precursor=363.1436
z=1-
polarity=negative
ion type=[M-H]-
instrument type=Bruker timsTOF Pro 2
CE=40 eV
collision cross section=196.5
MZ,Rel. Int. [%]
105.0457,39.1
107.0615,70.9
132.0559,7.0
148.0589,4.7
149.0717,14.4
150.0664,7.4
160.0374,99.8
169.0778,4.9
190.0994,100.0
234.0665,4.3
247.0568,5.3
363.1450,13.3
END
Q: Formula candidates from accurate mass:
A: C18H19F3N4O (-0.6 ppm), C23H24O2S (+3.2 ppm), C15H28N2O4S2 (+5.0 ppm), C8H20F4N10S (-5.6 ppm), C14H26Cl2N6O (-10.0 ppm); 85 CHNOPSFCl formulas within 10 ppm
Q: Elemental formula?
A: C18H19F3N4O
Q: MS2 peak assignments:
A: 234.0665 C14H8N3O-, 190.0994 C10H12N3O-, 160.0374 C7H5F3N-, 150.0664 C7H8N3O-, 149.0717 C8H9N2O-, 132.0559 C7H6N3-, 107.0615 C6H7N2-, 105.0457 C6H5N2-
Q: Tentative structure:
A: O=C(NC1CCN(c2ccccc2C(F)(F)F)C1)c1n[nH]c2c1CCC2
